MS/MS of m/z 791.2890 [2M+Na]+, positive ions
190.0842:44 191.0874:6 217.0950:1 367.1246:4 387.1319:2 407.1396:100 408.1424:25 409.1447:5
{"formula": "C18H22F2N2O5", "precursor_ion": "C36H44F4N4NaO10+", "rdbe": "8", "smiles": "FC(F)Oc1cc2c(cc1CNC(=O)CN1CCCCCCC1=O)OCO2", "instrument": "Bruker timsTOF Pro 2", "collision_energy": "60 eV", "ccs": "265.5"}
